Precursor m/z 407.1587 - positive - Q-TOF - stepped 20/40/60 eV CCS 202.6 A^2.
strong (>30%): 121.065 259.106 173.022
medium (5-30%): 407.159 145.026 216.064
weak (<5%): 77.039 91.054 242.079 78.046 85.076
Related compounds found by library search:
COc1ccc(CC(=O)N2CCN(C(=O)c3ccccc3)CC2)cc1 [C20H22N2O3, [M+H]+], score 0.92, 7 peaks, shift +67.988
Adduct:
[M+H]+
Formula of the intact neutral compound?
C21H21F3N2O3
Major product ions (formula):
259.106 C12H14F3N2O+, 216.064 C10H9F3NO+, 173.022 C8H4F3O+, 145.026 C7H4F3+, 121.065 C8H9O+
List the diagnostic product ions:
121.065 = methoxybenzyl, 91.054 = benzyl/tropylium, 77.039 = phenyl
Elucidated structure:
C(F)(F)(F)c1ccc(C(=O)N2CCN(C(=O)Cc3ccc(OC)cc3)CC2)cc1
